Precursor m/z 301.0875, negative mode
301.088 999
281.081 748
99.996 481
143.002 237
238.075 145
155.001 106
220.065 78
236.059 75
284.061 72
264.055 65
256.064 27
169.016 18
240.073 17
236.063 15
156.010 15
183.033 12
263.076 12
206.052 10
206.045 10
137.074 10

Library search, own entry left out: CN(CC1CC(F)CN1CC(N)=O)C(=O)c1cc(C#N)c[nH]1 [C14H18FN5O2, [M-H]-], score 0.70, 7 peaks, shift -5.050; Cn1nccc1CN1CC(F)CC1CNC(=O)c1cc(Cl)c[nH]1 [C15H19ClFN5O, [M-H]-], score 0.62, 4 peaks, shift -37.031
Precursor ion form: [M-H]-
Neutral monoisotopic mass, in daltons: 302.0946
Which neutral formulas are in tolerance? C12H16ClFN4O2 (+0.6 ppm), C11H16FN4O3P (+1.2 ppm), C12H15F5O3 (+2.1 ppm), C10H15FN6O2S (-4.5 ppm), C11H21Cl2FN2O2 (-5.4 ppm); 57 CHNOPSFCl formulas within 10 ppm
Formula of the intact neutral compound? C12H16ClFN4O2
Proposed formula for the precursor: C12H15ClFN4O2-
Product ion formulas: 284.061 C12H12ClFN3O2-, 281.081 C12H14ClN4O2-, 238.075 C11H13ClN3O-, 236.059 C11H11ClN3O-, 220.065 C11H11ClN3-, 155.001 C6H4ClN2O-, 143.002 C5H4ClN2O-, 99.996 C4H3ClN-
Parent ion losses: H3N (ammonia) to 284.061; FH (hydrogen fluoride) to 281.081
Suggested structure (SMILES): NC(=O)CN1CC(F)CC1CNC(=O)c1cc(Cl)c[nH]1
Identified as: N-{[(2S,4S)-1-(carbamoylmethyl)-4-fluoropyrrolidin-2-yl]methyl}-4-chloro-1H-pyrrole-2-carboxamide
Instrument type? Bruker timsTOF Pro 2
Which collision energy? 20/40/60 eV combined
CCS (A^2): 165.3
